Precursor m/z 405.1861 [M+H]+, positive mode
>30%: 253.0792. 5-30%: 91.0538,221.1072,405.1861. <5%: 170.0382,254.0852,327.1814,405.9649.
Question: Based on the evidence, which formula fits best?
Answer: C22H24N6S
Question: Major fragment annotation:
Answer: 253.0792 C15H13N2S+; 221.1072 C15H13N2+; 91.0538 C7H7+
Question: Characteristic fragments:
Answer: 91.0538 = benzyl/tropylium
Question: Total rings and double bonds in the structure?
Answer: 14
Question: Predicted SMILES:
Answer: c1ccc(Cn2c(CSc3nnnn3C3CCCCC3)nc3ccccc32)cc1
Question: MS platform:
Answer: Orbitrap ID-X
Question: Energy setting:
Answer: NCE 20
